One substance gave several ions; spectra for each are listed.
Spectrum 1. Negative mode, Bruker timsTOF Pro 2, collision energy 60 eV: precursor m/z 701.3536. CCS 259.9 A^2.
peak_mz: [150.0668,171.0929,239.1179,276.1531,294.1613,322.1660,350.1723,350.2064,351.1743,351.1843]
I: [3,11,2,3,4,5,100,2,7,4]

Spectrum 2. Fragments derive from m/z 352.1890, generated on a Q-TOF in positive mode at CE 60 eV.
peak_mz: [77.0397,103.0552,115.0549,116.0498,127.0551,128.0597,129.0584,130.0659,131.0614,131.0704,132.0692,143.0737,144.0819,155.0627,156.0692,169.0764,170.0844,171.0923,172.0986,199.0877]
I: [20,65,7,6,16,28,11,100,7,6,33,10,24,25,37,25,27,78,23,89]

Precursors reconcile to 351.1804 from 701.3536 as [2M-H]-, 351.1817 from 352.1890 as [M+H]+.
Based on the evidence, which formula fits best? C18H21N7O. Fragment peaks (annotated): from the [M+H]+ precursor, 199.0877 C12H11N2O+; 171.0923 C11H11N2+; 170.0844 C11H10N2+; 156.0692 C10H8N2+; 130.0659 C9H8N+. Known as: 1-[4-(3,5-dimethyl-1H-pyrazol-1-yl)benzoyl]-3-(1H-1,2,3,4-tetrazol-5-yl)piperidine. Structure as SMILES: [nH]1nnnc1C1CCCN(C(=O)c2ccc(-n3nc(C)cc3C)cc2)C1.
